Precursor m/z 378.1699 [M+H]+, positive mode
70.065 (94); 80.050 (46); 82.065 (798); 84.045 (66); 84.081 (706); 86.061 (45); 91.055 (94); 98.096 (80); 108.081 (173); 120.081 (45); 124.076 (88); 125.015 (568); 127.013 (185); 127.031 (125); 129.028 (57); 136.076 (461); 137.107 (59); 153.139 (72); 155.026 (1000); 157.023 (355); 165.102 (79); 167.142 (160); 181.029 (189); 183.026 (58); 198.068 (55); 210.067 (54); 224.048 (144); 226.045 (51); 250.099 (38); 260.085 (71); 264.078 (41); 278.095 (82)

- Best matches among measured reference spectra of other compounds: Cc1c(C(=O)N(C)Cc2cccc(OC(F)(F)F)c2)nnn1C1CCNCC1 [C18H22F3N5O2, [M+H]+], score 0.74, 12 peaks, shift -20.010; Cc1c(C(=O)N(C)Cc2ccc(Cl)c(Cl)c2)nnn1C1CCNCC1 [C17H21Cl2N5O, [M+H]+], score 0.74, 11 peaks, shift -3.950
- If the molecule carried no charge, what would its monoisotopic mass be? 377.1619
- Anyone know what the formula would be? C18H24ClN5O2
- Major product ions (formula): 155.026 C8H8ClO+; 136.076 C8H10NO+; 127.031 C7H8Cl+; 125.015 C7H6Cl+; 91.055 C7H7+; 84.081 C5H10N+; 82.065 C5H8N+; 70.065 C4H8N+
- Telltale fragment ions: 125.015 = chlorobenzyl, 91.055 = benzyl/tropylium, 84.081 = tetrahydropyridinium (piperidine type)
- SMILES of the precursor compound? COc1ccc(Cl)cc1CN(C)C(=O)c1nnn(C2CCNCC2)c1C
- What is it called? N-[(5-chloro-2-methoxyphenyl)methyl]-N,5-dimethyl-1-(piperidin-4-yl)-1H-1,2,3-triazole-4-carboxamide
- MS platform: Bruker timsTOF Pro 2
- Collision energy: 40 eV
- CCS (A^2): 187.4
